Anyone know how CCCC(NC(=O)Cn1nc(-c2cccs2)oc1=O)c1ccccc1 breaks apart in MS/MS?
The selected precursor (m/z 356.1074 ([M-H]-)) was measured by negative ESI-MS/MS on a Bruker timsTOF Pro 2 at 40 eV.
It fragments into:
# 30-100%
82.996 [C4H3S-], 97.004 [C3HN2O2-], 107.991, 230.106
# 5-30%
74.004, 126.002, 138.003, 159.057, 203.120, 231.113
# 0-5%
68.051 [C4H6N-], 77.039 [C6H5-], 80.981 [C4HS-], 176.108 [C11H14NO-], 187.052, 204.102
